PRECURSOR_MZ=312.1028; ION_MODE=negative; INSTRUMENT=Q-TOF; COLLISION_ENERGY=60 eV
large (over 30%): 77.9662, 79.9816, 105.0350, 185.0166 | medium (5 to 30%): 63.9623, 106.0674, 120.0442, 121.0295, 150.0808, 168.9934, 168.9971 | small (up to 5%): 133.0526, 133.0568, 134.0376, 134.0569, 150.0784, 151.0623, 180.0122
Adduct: [M-H]-
Formula: C13H19N3O4S
Smiles: C=CCNC(=O)NCCc1ccc(OC)c(S(N)(=O)=O)c1
